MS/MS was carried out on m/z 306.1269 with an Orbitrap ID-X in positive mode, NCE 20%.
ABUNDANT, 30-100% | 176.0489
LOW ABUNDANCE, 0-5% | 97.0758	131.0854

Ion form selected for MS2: [M+H]+. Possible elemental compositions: C15H19N3O2S (-0.6 ppm), C12H20FN3O3S (-4.3 ppm), C17H20ClNO2 (+4.5 ppm); 21 CHNOPSFCl formulas within 5 ppm. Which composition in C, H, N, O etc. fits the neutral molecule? C15H19N3O2S. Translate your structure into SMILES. C1CC(NS(=O)(=O)c2c(C)cnn2C)c2ccc(C)cc21.
